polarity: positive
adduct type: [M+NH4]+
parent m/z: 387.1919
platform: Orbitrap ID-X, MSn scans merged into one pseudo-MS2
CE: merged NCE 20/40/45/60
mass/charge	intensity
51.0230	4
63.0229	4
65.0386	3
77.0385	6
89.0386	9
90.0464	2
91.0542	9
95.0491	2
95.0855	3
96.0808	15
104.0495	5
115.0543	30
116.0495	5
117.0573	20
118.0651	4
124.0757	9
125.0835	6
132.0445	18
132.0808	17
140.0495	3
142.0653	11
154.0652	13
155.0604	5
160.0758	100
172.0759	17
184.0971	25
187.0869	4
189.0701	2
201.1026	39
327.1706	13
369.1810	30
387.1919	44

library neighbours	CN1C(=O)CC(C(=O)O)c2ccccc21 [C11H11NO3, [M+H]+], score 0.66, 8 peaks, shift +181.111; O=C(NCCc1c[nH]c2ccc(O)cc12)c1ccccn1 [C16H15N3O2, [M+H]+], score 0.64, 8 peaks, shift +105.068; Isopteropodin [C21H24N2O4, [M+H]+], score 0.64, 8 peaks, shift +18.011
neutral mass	369.1576
candidate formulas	C22H27NS2 (-1.1 ppm), C21H23NO5 (+1.2 ppm), C14H21ClFN9 (-3.2 ppm); 29 CHNOPSFCl formulas within 5 ppm
formula	C21H23NO5
diagnostic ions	91.0542 = benzyl/tropylium
class	Organoheterocyclic compounds > Benzazepines
np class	Alkaloids; Tyrosine alkaloids
smiles	c12c(ccc3c1C1N(C)CCc4cc(OC)c(O)cc4C1(OC)C3)OCO2
name	Fumaritridine
reported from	Fumaria rostellata
